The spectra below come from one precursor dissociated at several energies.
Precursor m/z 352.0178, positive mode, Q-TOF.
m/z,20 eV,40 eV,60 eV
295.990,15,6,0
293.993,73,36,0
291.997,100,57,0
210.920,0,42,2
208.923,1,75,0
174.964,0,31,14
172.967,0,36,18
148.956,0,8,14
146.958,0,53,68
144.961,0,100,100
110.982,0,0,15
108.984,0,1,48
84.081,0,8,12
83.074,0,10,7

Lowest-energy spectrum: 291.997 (C11H12Cl2NO2S+) on top. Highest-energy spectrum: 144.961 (C6H3Cl2+) on top.
{"adduct": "[M+H]+", "formula": "C13H15Cl2NO4S", "smiles": "C(=O)(OC)C1CCCCN1S(=O)(=O)c1cc(Cl)ccc1Cl", "name": "methyl 1-(2,5-dichlorobenzenesulfonyl)piperidine-2-carboxylate"}
